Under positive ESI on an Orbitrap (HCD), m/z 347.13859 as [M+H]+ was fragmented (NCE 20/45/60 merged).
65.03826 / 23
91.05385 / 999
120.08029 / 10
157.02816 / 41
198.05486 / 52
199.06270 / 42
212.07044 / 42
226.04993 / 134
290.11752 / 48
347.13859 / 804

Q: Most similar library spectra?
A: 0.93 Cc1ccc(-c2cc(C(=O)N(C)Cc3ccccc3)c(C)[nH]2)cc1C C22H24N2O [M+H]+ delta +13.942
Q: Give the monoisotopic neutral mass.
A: 346.1317
Q: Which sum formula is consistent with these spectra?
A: C21H18N2O3
Q: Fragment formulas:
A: 226.04993 C13H8NO3+, 198.05486 C12H8NO2+, 91.05385 C7H7+
Q: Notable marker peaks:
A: 91.05385 = benzyl/tropylium
Q: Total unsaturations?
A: 14
Q: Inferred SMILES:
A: CN(Cc1ccccc1)C(=O)c1cc2c(=O)oc3ccccc3c2n1C
Q: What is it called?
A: N-BENZYL-N,1-DIMETHYL-4-OXO-1H,4H-CHROMENO[4,3-B]PYRROLE-2-CARBOXAMIDE
